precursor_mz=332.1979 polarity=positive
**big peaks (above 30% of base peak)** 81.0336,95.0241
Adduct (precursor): [M+H]+. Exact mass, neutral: 331.1896. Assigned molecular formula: C18H25N3O3. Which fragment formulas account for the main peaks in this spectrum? 95.0241 C4H3N2O+; 81.0336 C5H5O+. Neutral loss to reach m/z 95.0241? C14H23NO2. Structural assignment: CC(C)(C)n1cc(C(=O)N(Cc2ccco2)CC2CCCO2)cn1. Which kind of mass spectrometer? Bruker timsTOF Pro 2. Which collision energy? 60 eV. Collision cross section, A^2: 182.8.
